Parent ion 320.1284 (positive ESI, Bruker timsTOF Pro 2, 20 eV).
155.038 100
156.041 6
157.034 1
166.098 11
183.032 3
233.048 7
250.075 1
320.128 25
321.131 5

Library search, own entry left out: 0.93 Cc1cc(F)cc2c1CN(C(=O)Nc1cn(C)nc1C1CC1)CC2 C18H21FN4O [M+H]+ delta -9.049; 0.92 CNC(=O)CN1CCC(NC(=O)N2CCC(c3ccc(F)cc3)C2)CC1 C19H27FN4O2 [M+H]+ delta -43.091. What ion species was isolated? [M+H]+. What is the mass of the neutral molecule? 319.1200. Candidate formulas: C17H18FNO4 (-2.7 ppm), C8H17F4N7S (+2.8 ppm), C15H18ClN5O (+3.6 ppm), C10H23F2N3O2S2 (+3.6 ppm), C11H23ClFNO6 (+4.2 ppm); 48 CHNOPSFCl formulas within 10 ppm. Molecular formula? C15H18ClN5O. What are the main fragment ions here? 183.032 C8H8ClN2O+; 166.098 C8H12N3O+; 155.038 C7H8ClN2+. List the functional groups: pyridine; morpholine; pyrimidine; aryl chloride. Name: 4-[4-(5-chloropyridin-2-yl)morpholin-2-yl]-N,N-dimethylpyrimidin-2-amine. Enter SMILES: CN(C)c1nccc(C2CN(c3ccc(Cl)cn3)CCO2)n1.
